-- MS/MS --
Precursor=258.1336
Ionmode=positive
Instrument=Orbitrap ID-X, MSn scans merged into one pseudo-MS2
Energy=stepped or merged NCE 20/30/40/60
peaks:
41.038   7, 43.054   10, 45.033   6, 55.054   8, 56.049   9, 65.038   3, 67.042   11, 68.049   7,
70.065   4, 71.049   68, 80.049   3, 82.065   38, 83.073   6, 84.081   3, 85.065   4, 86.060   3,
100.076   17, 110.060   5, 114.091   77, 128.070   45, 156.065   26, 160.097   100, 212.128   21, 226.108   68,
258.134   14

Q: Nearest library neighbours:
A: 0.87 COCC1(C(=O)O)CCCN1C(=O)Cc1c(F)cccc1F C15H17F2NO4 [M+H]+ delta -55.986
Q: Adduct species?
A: [M+H]+
Q: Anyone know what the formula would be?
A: C12H19NO5
Q: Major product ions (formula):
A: 226.108 C11H16NO4+, 160.097 C7H14NO3+, 128.070 C6H10NO2+, 114.091 C6H12NO+, 71.049 C4H7O+
Q: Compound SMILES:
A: COCC1(C(=O)O)CCCN1C(=O)C1CCCO1
